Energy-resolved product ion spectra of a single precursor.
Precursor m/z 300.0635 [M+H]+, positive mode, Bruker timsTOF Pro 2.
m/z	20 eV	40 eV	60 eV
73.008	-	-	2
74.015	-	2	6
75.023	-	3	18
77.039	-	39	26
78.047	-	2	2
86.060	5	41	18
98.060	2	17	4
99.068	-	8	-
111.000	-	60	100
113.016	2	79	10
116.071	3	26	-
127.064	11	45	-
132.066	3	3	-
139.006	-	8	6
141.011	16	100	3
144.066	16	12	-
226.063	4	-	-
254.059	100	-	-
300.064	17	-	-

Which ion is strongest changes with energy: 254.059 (C12H13ClNO3+) at the low end, 111.000 (C6H4Cl+) at the high end.
Main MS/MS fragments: 254.059 C12H13ClNO3+, 144.066 C6H10NO3+, 141.011 C7H6ClO+, 127.064 C6H9NO2+, 116.071 C5H10NO2+, 113.016 C6H6Cl+, 111.000 C6H4Cl+, 98.060 C5H8NO+
Write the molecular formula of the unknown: C13H14ClNO5
Assigned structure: O=C(O)C1COCCN1C(=O)COc1ccccc1Cl
